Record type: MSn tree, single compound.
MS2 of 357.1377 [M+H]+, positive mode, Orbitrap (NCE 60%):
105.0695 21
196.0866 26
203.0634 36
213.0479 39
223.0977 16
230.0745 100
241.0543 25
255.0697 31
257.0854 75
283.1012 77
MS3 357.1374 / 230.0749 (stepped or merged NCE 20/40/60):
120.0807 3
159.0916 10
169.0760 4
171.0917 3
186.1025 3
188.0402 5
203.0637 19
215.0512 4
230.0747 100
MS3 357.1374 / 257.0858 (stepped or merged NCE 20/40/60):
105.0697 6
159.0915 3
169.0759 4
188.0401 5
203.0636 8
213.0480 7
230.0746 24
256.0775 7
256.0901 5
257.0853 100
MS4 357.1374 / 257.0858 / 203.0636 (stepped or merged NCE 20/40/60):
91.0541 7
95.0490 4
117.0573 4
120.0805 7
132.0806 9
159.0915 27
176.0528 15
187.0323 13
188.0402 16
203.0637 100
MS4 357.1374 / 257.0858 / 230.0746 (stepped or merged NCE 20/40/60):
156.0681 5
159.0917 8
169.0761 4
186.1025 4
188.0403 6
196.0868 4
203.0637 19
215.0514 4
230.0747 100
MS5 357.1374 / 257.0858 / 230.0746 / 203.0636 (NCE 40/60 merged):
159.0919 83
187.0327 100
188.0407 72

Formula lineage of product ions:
C18H21N4O2S+, minus C5H8O2 gives C13H13N4S+, minus C2H2N2 gives C11H11N2S+
C18H21N4O2S+, minus C5H8O2 gives C13H13N4S+, minus CHN gives C12H12N3S+, minus CHN gives C11H11N2S+
{"formula": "C18H20N4O2S", "smiles": "CCOC(=O)C(C)Sc1ncnc2c1cnn2-c1ccc(C)cc1C"}
